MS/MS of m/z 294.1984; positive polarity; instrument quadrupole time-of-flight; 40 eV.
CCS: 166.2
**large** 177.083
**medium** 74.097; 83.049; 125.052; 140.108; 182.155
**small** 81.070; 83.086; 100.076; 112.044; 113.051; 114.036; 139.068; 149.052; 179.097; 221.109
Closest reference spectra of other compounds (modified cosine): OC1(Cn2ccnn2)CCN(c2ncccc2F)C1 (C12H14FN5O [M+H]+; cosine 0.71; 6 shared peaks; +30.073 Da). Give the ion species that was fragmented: [M+H]+. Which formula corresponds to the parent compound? C16H24FN3O. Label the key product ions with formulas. 182.155 C11H20NO+, 177.083 C10H10FN2+, 140.108 C8H14NO+, 125.052 C6H6FN2+, 83.049 C5H7O+. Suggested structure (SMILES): C1(CC(=O)N(C)C(C)C)CCN(c2ncccc2F)CC1.
